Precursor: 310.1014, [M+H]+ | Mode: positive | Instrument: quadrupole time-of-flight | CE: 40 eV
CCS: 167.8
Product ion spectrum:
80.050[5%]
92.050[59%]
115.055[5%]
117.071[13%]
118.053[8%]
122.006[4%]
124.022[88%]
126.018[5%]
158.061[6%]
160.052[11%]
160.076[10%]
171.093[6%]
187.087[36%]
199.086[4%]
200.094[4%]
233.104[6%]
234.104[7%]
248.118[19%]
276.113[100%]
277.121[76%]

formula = C17H15N3OS
fragments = 187.087 C11H11N2O+; 124.022 C6H6NS+; 122.006 C6H4NS+; 92.050 C6H6N+; 80.050 C5H6N+
smiles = Cc1c(-c2ccccc2)[nH]c(SCc2ccccn2)nc1=O
name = 5-methyl-6-phenyl-2-{[(pyridin-2-yl)methyl]sulfanyl}-1,4-dihydropyrimidin-4-one
